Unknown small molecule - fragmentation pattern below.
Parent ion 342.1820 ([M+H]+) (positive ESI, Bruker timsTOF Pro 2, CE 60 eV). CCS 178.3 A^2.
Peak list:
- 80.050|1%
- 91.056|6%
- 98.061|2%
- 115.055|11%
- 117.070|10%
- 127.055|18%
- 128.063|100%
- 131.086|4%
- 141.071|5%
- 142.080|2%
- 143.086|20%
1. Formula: C19H23N3O3
2. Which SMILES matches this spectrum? Cc1noc(C2CC2)c1NC(=O)NC1(CO)CCCc2ccccc21
